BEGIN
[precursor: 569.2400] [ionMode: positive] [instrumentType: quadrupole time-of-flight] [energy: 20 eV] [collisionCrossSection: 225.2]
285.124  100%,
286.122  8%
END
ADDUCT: [2M+H]+
FORMULA: C16H16N2O3
PRECURSOR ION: C32H33N4O6+
FRAGMENTS: 285.124 C16H17N2O3+
